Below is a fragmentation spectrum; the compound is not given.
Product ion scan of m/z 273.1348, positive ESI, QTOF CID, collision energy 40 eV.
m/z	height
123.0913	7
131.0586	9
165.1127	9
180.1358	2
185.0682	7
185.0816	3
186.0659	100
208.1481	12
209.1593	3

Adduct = [M+H]+
Neutral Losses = C4H8O2 (C4H8O2) to 185.0816
Formula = C14H16N4O2
Smiles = Cn1cc(C(=O)NC2CCC2O)c(-c2cccnc2)n1
